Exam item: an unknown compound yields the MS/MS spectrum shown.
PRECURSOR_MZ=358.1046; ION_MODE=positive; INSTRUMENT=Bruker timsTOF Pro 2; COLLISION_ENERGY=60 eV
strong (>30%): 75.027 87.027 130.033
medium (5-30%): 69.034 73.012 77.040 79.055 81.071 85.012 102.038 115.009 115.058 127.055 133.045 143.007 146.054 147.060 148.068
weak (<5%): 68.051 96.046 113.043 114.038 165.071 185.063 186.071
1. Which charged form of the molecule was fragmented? [M+H]+
2. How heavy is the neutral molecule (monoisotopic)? 357.0966
3. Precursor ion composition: C17H22ClFNO2S+
4. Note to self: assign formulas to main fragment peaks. 148.068 C10H9F+; 143.007 C7H5ClF+; 102.038 C4H8NS+; 87.027 C4H7S+; 75.027 C3H7S+
5. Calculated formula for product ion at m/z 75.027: C3H7S+
6. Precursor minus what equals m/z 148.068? C7H13ClNO2S
7. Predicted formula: C17H21ClFNO2S
8. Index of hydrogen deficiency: 7
9. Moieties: amide, thioether, benzene ring, aryl fluoride, aryl chloride
10. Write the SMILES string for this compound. CCSC1(CNC(=O)C2CCOC2c2ccc(Cl)c(F)c2)CC1
